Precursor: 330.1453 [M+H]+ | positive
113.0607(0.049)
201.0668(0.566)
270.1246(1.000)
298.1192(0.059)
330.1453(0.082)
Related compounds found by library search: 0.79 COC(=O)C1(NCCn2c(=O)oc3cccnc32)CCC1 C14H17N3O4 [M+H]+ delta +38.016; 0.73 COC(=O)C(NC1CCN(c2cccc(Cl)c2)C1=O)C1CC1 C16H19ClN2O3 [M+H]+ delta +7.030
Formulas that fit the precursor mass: C17H19N3O4 (+1.4 ppm), C10H16F5N7 (-2.2 ppm), C12H25F2N3OS2 (-8.2 ppm); 45 CHNOPSFCl formulas within 10 ppm
Which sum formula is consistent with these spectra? C17H19N3O4
Precursor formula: C17H20N3O4+
Give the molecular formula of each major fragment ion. 298.1192 C16H16N3O3+; 270.1246 C15H16N3O2+; 201.0668 C11H9N2O2+
Output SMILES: c1cc(-n2[nH]c(C(=O)NC3(C(=O)OC)CCC3)cc2=O)ccc1C
Name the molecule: methyl 1-[1-(4-methylphenyl)-5-oxo-2,5-dihydro-1H-pyrazole-3-amido]cyclobutane-1-carboxylate
Which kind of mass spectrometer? Bruker timsTOF Pro 2
Collision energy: 20 eV
CCS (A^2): 181.8
